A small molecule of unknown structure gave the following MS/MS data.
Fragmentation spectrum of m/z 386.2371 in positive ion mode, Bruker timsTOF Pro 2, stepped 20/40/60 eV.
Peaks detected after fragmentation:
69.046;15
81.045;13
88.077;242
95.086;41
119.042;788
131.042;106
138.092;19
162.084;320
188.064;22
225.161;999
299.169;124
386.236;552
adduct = [M+H]+
neutral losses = C4H9NO (morpholine) to 299.169
formula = C18H29F2N5O2
name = 3-{[1-(difluoromethyl)-1H-imidazol-2-yl]methyl}-3-methyl-1-{[1-(morpholin-4-yl)cyclohexyl]methyl}urea
smiles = CN(Cc1nccn1C(F)F)C(=O)NCC1(N2CCOCC2)CCCCC1
